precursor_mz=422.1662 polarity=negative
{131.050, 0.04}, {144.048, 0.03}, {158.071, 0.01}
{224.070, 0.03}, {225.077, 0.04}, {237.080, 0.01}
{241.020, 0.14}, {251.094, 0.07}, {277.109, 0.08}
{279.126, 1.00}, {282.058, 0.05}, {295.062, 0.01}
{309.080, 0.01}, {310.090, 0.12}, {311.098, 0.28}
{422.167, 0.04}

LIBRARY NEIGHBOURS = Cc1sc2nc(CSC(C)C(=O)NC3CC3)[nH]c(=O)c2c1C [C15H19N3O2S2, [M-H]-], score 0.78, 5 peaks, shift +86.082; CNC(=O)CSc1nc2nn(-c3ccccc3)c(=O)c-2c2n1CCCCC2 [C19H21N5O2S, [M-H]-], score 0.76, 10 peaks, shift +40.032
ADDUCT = [M-H]-
CANDIDATE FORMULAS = C14H33Cl2FN5O2P (+0.4 ppm), C22H25N5O2S (+1.4 ppm), C14H29F4N5OS2 (-3.5 ppm), C19H27Cl2N7 (+7.0 ppm), C11H31ClFN9OS2 (-7.3 ppm); 147 CHNOPSFCl formulas within 10 ppm
FORMULA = C22H25N5O2S
SMILES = c1(=O)c2c3n(c(SCC4CCC(=O)NC4)nc-2nn1-c1ccccc1)CCCCC3
INSTRUMENT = Bruker timsTOF Pro 2
COLLISION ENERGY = 40 eV
CCS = 211.2
